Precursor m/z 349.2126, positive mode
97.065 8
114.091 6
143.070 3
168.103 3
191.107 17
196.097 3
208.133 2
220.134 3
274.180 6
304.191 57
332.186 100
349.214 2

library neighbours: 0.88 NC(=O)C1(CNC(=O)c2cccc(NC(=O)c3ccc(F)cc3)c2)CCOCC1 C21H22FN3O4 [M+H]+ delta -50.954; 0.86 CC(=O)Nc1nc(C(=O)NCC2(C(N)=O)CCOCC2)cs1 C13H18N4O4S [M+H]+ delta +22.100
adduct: [M+H]+
formula: C19H28N2O4
neutral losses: H3N (ammonia) to 332.186; CH3NO (formamide (or NH3 + CO)) to 304.191
name: 4-{[3-(2,3,5-trimethylphenoxy)propanamido]methyl}oxane-4-carboxamide
smiles: Cc1cc(C)c(C)c(OCCC(=O)NCC2(C(N)=O)CCOCC2)c1
instrument: Bruker timsTOF Pro 2
collision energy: 20 eV
ccs: 186.4
